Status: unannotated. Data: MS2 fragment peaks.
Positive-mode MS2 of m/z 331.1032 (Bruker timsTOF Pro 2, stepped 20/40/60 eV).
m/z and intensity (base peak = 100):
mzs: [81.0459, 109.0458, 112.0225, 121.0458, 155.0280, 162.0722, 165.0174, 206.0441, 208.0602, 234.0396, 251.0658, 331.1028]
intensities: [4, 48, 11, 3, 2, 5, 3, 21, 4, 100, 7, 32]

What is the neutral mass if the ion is [M+H]+? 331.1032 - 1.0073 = 330.0959 Da.
Within 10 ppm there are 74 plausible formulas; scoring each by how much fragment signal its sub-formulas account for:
C13H16F2N4O2S -0.8 ppm, 100%
C14H20FN2O2PS -2.4 ppm, 100%
C16H15FN4OS +2.6 ppm, 100%
C10H17F3N4O3S -4.3 ppm, 99%
While C16H15FN4OS and C13H16F2N4O2S explain an equal share of the peaks, the assignment goes to C16H15FN4OS (+2.6 ppm, RDBE 11).
Subformula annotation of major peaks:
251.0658 C12H12FN2OS+, loss of C4H4N2
234.0396 C12H9FNOS+, loss of C4H7N3
208.0602 C11H11FNS+, loss of C5H5N3O
206.0441 C11H9FNS+, loss of C5H7N3O
109.0458 C7H6F+, loss of C9H10N4OS; fluorobenzyl
Formula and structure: C16H15FN4OS; Cc1nc(Cc2ccc(F)cc2)sc1C(=O)NCc1cc[nH]n1
